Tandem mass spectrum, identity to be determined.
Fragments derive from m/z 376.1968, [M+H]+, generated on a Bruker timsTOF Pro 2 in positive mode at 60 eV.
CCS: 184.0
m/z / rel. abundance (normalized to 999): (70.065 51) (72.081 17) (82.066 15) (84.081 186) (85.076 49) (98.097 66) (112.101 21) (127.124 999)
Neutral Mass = 375.1882
Precursor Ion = C16H25F3N5O2+
Fragments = 127.124 C7H15N2+, 98.097 C6H12N+, 84.081 C5H10N+
Diagnostic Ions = 70.065 = pyrrolinium (proline/pyrrolidine immonium)
Formula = C16H24F3N5O2
Rdbe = 6
Groups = amide; secondary amine; tertiary amine; piperazine; pyrrolidine; trifluoromethyl
Smiles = N1(C(=O)C(C)(C)N2CCNCC2)CCC(c2nc(C)no2)(C(F)(F)F)C1
